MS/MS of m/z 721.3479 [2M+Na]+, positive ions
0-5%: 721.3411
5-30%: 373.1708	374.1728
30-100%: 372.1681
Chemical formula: C21H23N3O2. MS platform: Bruker timsTOF Pro 2. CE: 20/40/60 eV combined. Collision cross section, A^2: 260.1.
